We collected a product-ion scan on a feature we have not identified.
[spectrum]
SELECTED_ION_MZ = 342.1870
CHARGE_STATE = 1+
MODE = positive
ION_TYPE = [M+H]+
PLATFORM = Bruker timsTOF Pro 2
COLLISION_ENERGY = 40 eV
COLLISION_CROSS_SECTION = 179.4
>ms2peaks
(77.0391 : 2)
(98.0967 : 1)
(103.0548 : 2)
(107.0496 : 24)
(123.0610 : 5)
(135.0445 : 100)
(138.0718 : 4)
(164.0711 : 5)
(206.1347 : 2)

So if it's [M+H]+, the molecule itself is 342.1870 - 1.0073 = 341.1797 Da.
formula_candidates=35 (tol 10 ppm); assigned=C21H24FNO2; error=+1.8 ppm; rdbe=10
Diagnostic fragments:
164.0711 C9H10NO2+, loss of C12H15F
138.0718 C8H9FN+, loss of C13H16O2
135.0445 C8H7O2+, loss of C13H18FN
123.0610 C8H8F+, loss of C13H17NO2
107.0496 C7H7O+, loss of C14H18FNO
Substructure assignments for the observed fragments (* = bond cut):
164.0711 *CN(*)Cc1ccc(C(=O)O)cc1
138.0718 *N(*)CCc1cccc(F)c1
135.0445 *Cc1ccc(C(=O)O)cc1
123.0610 *CCc1cccc(F)c1
In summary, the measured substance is O=C(O)c1ccc(CN(CCc2cccc(F)c2)C2CCCC2)cc1, of composition C21H24FNO2.
